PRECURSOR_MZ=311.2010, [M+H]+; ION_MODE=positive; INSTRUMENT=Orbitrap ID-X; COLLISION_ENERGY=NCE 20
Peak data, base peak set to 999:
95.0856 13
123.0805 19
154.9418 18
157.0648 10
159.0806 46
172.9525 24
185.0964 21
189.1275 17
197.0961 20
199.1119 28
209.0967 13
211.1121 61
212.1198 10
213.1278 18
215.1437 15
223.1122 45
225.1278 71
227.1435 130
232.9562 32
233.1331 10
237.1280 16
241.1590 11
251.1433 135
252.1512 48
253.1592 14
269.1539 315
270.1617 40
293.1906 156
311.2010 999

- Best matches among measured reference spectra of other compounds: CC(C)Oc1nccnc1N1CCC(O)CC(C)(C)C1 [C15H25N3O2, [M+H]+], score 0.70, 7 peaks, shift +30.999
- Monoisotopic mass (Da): 310.1933
- Which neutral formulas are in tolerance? C13H28ClFN4O (+0.5 ppm), C14H26N6S (-0.8 ppm), C21H26O2 (+1.4 ppm), C13H30N2O4S (+3.5 ppm), C16H27ClN4 (+4.2 ppm); 11 CHNOPSFCl formulas within 5 ppm
- Neutral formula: C21H26O2
- State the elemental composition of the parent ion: C21H27O2+
- Fragment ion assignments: 293.1906 C21H25O+, 269.1539 C18H21O2+, 252.1512 C18H20O+, 251.1433 C18H19O+, 227.1435 C16H19O+, 225.1278 C16H17O+, 211.1121 C15H15O+, 159.0806 C11H11O+
- How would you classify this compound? Lipids and lipid-like molecules > Steroids and steroid derivatives > Estrane steroids
- Deduced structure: C=CCC1(O)CCC2C3CCC4=CC(=O)CCC4=C3C=CC21C
- Can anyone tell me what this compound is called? Altrenogest
